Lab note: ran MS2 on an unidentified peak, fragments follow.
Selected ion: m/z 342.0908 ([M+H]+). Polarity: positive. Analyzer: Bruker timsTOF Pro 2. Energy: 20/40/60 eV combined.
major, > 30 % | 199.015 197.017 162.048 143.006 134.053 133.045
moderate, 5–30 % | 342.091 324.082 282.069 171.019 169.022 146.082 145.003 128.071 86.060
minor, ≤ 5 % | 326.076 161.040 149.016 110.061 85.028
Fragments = 197.017 C10H7ClFO+, 169.022 C9H7ClF+, 146.082 C6H12NO3+, 143.006 C7H5ClF+, 134.053 C9H7F+, 133.045 C9H6F+, 128.071 C6H10NO2+, 86.060 C4H8NO+
Formula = C16H17ClFNO4
Rdbe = 8
Groups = carboxylic acid; amide; benzene ring; morpholine; aryl fluoride; aryl chloride
Smiles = OC(=O)CC1CN(C(=O)C2CC2c2c(F)cccc2Cl)CCO1
Name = 2-{4-[2-(2-chloro-6-fluorophenyl)cyclopropanecarbonyl]morpholin-2-yl}acetic acid
